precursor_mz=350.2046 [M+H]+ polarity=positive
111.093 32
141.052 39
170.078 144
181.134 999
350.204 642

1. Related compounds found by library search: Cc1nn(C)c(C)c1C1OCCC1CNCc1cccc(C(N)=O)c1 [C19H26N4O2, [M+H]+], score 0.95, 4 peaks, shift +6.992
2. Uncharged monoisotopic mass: 349.1966
3. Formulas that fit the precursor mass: C19H25F2N3O (+2.2 ppm), C18H30ClF2NO (-3.1 ppm), C19H28FN3S (-4.2 ppm), C15H32N3O2PS (+5.8 ppm); 26 CHNOPSFCl formulas within 10 ppm
4. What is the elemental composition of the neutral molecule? C19H25F2N3O
5. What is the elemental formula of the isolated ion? C19H26F2N3O+
6. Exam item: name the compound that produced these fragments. [1-(2,5-difluorophenyl)ethyl]({[2-(1,3,5-trimethyl-1H-pyrazol-4-yl)oxolan-3-yl]methyl})amine
7. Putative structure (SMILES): Cc1nn(C)c(C)c1C1OCCC1CNC(C)c1cc(F)ccc1F
8. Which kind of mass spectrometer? Bruker timsTOF Pro 2
9. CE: 20 eV
10. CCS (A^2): 177.2
